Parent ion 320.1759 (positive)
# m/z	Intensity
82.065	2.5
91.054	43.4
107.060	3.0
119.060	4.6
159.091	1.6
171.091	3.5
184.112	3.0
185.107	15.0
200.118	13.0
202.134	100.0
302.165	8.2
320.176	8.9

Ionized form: [M+H]+. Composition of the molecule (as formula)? C20H21N3O. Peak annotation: 302.165 C20H20N3+, 202.134 C12H16N3+, 200.118 C12H14N3+, 185.107 C12H13N2+, 91.054 C7H7+. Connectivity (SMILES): O=C(Cc1ccccc1)N1CCC(c2nc3ccccc3[nH]2)CC1. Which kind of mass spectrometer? Orbitrap ID-X. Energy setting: NCE 45.
